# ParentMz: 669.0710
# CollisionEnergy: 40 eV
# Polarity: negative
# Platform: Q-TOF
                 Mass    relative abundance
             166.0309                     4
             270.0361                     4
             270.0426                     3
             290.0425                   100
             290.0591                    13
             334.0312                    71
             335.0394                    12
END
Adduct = [2M-H]-
Formula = C13H15ClFNO4S
Smiles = Cc1c(Cl)cc(S(=O)(=O)N2CCCC(F)C2)cc1C(=O)O
Name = 3-chloro-5-[(3-fluoropiperidin-1-yl)sulfonyl]-2-methylbenzoic acid
